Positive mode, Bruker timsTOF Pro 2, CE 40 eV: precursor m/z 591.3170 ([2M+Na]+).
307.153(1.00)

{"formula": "C16H20N4O"}
